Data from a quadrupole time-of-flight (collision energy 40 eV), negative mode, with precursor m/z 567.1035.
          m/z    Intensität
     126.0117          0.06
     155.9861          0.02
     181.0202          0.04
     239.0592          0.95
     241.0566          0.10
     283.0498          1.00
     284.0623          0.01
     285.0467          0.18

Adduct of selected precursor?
[2M-H]-
Exact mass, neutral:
284.0564
Provide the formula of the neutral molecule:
C12H13ClN2O4
Moieties:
carboxylic acid, amide, pyridine, morpholine, aryl chloride
Candidate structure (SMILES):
C1(CC(=O)O)COCCN1C(=O)c1ccc(Cl)cn1
